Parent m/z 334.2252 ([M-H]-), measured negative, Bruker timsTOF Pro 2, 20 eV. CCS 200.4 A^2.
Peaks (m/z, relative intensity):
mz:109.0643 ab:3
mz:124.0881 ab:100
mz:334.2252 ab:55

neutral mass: 335.2321
precursor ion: C17H28N5O2-
fragments: 124.0881 C6H10N3-; 109.0643 C7H9O-
formula: C17H29N5O2
rdbe: 6
groups: tertiary amine, urea, piperidine, pyrazole
smiles: C1CC(CN2CCC(NC(=O)Nc3cc(CC)nn3C)CC2)CO1
name: 3-(3-ethyl-1-methyl-1H-pyrazol-5-yl)-1-{1-[(oxolan-3-yl)methyl]piperidin-4-yl}urea
